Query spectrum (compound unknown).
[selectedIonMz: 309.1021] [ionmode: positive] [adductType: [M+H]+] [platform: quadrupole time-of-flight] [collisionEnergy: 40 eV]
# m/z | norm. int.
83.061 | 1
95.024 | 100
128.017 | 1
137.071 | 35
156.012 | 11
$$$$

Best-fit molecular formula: C13H16N4O3S. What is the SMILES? c1(C(=O)NCc2nc(C)c(C(=O)O)s2)ccn(C(C)C)n1. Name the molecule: 4-methyl-2-({[1-(propan-2-yl)-1H-pyrazol-3-yl]formamido}methyl)-1,3-thiazole-5-carboxylic acid.
